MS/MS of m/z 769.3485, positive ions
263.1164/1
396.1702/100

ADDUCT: [2M+Na]+
FORMULA: C23H23N3O2
NAME: N-benzyl-4-(naphthalene-2-carbonyl)piperazine-1-carboxamide
SMILES: O=C(NCc1ccccc1)N1CCN(C(=O)c2ccc3ccccc3c2)CC1
INSTRUMENT: Bruker timsTOF Pro 2
COLLISION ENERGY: stepped 20/40/60 eV
CCS: 271.1
